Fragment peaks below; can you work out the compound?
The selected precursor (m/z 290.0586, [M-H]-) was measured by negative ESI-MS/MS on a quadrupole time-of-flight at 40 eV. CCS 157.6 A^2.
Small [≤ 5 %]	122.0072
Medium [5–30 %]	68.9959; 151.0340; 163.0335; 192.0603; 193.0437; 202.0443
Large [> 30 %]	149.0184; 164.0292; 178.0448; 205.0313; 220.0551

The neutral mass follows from [M-H]- as 290.0586 + 1.0073 = 291.0659 Da.
Formula: C11H12F3N3OS, +1.9 ppm, RDBE 6 (one of 52 candidates at 10 ppm).
Fragment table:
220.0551 C10H10N3OS-, loss of CHF3
202.0443 C10H8N3S-, loss of CH3F3O
192.0603 C9H10N3S-, loss of C2HF3O
178.0448 C8H8N3S-, loss of C3H3F3O
164.0292 C7H6N3S-, loss of C4H5F3O
149.0184 C7H5N2S-, loss of C4H6F3NO
68.9959 CF3-, loss of C10H11N3OS
Proposed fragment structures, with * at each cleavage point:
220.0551 *C(C)(O)CNc1ncnc2scc(C)c12
202.0443 *C(*)(C)CNc1ncnc2scc(C)c12
178.0448 *CNc1ncnc2scc(C)c12
164.0292 *Nc1ncnc2scc(C)c12
The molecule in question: 1,1,1-trifluoro-2-methyl-3-({5-methylthieno[2,3-d]pyrimidin-4-yl}amino)propan-2-ol (C11H12F3N3OS), SMILES C(F)(F)(F)C(C)(O)CNc1ncnc2scc(C)c12.
